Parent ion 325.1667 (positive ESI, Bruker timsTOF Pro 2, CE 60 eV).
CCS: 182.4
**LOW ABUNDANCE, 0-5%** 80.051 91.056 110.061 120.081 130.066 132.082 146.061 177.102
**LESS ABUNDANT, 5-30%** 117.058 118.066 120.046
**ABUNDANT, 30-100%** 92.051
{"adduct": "[M+H]+", "formula": "C18H20N4O2", "rdbe": "11", "groups": "amide, lactam, pyridine", "smiles": "Cc1ncccc1C(=O)NCC1CC(=O)N(C)C1c1cccnc1", "name": "2-methyl-N-{[(2R,3S)-1-methyl-5-oxo-2-(pyridin-3-yl)pyrrolidin-3-yl]methyl}pyridine-3-carboxamide"}
